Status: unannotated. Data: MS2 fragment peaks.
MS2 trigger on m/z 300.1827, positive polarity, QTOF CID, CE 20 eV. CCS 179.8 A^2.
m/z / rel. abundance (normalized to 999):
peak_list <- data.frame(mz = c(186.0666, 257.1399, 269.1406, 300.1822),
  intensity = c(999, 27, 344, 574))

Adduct [M+H]+ -> M = 300.1827 - 1.0073 = 299.1754 Da
15 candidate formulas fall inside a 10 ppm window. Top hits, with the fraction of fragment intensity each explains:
C8H23ClFN9 +1.8 ppm, 100%
C16H21N5O +2.7 ppm, 100%
C16H29NS2 +4.3 ppm, 27%
C8H25N7O3S +4.9 ppm, 100%
C11H21F4N5 +7.1 ppm, 27%
Parsimony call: C16H21N5O (+2.7 ppm, RDBE 9) beats C8H23ClFN9, which covers the fragments equally but needs more heteroatom kinds.
Working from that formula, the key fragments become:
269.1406 C15H17N4O+, loss of methylamine (CH5N)
186.0666 C10H8N3O+, loss of C6H14N2
We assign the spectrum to N-methyl-1-[3-methyl-4-(1H-1,2,4-triazol-1-yl)benzoyl]piperidin-4-amine, formula C16H21N5O, SMILES CNC1CCN(C(=O)c2ccc(-n3cncn3)c(C)c2)CC1.
Closely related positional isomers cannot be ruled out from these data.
